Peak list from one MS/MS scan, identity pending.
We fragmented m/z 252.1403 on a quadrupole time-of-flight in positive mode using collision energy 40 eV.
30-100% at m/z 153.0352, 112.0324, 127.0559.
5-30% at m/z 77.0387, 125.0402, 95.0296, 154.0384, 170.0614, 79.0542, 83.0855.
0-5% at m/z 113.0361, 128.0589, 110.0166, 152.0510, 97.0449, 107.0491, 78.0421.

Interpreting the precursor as [M+H]+ gives M = 252.1403 - 1.0073, i.e. 251.1330 Da.
Accurate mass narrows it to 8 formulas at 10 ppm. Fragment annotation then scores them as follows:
C7H18FN7S +0.7 ppm, 81%
C14H18FNO2 +3.5 ppm, 93%
C17H17NO +8.0 ppm, 88%
Anyone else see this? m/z 95.0296 fits C6H4F+ from C14H18FNO2 but nothing from C17H17NO.
Of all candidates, C14H18FNO2 explains the product ions best (+3.5 ppm, RDBE 6).
Which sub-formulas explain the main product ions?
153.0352 C8H6FO2+, loss of C6H13N
127.0559 C7H8FO+, loss of C7H11NO
125.0402 C7H6FO+, loss of C7H13NO
112.0324 C6H5FO+, loss of C8H14NO
77.0387 C6H5+, loss of C8H14FNO2; phenyl
Candidate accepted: COc1ccc(C(=O)NC2CCCCC2)cc1F, C14H18FNO2.
